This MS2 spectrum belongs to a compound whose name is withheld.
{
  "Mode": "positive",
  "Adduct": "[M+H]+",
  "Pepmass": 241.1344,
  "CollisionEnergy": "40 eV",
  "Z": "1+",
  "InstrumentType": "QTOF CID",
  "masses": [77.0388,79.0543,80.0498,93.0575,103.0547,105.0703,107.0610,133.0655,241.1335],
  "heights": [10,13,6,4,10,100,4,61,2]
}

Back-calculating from [M+H]+, 241.1344 - 1.0073 yields a neutral mass of 240.1271 Da.
10 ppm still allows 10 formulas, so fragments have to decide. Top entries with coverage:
C12H17FN2O2 -1.2 ppm, 100%
C7H18ClFN6 +2.4 ppm, 55%
C13H21O2P -3.3 ppm, 93%
C15H16N2O +3.6 ppm, 100%
C14H21ClO -4.0 ppm, 59%
Fragment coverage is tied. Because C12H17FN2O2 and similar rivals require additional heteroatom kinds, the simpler C15H16N2O is chosen (+3.6 ppm; RDBE 9).
Proposed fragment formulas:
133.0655 C9H9O+, loss of C6H8N2
105.0703 C8H9+, loss of C7H8N2O
103.0547 C8H7+, loss of C7H10N2O
80.0498 C5H6N+, loss of C10H11NO
77.0388 C6H5+, loss of C9H12N2O; phenyl
Matched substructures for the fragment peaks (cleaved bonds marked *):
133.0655 *C(=O)c1cc(C)cc(C)c1
105.0703 *c1cc(C)cc(C)c1
103.0547 *c1cc(C)cc(C)c1
80.0498 *c1ccncc1
So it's Cc1cc(C)cc(C(=O)NCc2ccncc2)c1, which fits C15H16N2O.
